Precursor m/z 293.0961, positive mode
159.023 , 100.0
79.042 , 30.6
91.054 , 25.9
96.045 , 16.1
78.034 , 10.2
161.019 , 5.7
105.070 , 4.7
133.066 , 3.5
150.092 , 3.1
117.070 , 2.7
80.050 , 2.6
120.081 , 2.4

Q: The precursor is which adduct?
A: [M+H]+
Q: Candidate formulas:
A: C12H10F2N6O (+1.4 ppm), C14H16N2O3S (+2.3 ppm), C13H18ClFO4 (+3.6 ppm); 46 CHNOPSFCl formulas within 10 ppm
Q: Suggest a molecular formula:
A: C14H16N2O3S
Q: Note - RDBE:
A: 8
Q: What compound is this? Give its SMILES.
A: O=S(=O)(NC(CO)Cc1ccccc1)c1cccnc1
Q: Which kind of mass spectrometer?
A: Bruker timsTOF Pro 2
Q: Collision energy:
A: 40 eV
Q: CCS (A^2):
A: 162.7
